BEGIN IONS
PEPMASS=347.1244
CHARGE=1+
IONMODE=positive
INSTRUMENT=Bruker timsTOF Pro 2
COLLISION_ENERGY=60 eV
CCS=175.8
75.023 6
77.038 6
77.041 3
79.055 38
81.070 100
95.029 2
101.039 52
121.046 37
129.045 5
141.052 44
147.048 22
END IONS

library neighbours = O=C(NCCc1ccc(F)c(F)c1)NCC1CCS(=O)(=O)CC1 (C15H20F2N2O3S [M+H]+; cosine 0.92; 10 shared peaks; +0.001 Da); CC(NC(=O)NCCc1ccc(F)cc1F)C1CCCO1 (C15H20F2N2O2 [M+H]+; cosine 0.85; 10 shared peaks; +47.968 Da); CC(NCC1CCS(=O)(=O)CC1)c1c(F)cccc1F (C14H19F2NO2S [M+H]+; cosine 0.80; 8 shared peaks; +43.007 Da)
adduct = [M+H]+
candidate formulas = C15H20F2N2O3S (+2.5 ppm), C13H17F3N6S (-4.7 ppm), C11H27N2O4PS2 (+6.2 ppm), C10H15FN8O5 (+6.3 ppm), C10H23N2O9P (+8.7 ppm); 89 CHNOPSFCl formulas within 10 ppm
formula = C15H20F2N2O3S
diagnostic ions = 77.038 = phenyl
groups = sulfone; urea; benzene ring; aryl fluoride
smiles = O=C(NCCc1c(F)cccc1F)NCC1CCS(=O)(=O)CC1
name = 3-[2-(2,6-difluorophenyl)ethyl]-1-[(1,1-dioxo-1lambda6-thian-4-yl)methyl]urea
